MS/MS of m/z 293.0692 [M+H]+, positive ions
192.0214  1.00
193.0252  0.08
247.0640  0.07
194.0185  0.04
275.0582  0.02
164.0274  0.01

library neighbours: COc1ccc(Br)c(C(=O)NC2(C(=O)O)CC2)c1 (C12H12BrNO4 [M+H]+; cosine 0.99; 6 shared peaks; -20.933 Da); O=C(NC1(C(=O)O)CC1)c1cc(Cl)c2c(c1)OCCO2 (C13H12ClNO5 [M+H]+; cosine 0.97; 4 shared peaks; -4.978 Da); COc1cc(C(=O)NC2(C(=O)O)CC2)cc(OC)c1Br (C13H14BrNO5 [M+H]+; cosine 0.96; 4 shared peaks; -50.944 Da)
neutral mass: 292.0615
candidate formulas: C14H13ClN2O3 (+1.6 ppm), C10H14FN2O5P (-1.8 ppm), C10H6F2N8O (-4.6 ppm), C6H18Cl2N6OS (-7.1 ppm), C15H8N4O3 (+7.8 ppm); 63 CHNOPSFCl formulas within 10 ppm
formula: C14H13ClN2O3
fragments: 247.0640 C13H12ClN2O+; 192.0214 C10H7ClNO+
neutral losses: CH2O2 (formic acid (or H2O + CO)) to 247.0640
groups: carboxylic acid, amide, benzene ring, indole, aryl chloride
smiles: Cn1c(C(=O)NC2(C(=O)O)CC2)c(Cl)c2ccccc21
instrument: Bruker timsTOF Pro 2
collision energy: 20 eV
ccs: 159.3
